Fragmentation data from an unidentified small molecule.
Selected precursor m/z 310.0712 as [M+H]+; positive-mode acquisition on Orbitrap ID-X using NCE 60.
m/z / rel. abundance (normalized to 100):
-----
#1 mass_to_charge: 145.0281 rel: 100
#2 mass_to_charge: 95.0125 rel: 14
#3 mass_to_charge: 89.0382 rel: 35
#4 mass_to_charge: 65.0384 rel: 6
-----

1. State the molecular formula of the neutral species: C17H11NO5
2. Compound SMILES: O=C(OCc1cc(-c2ccco2)on1)c1cc2ccccc2o1
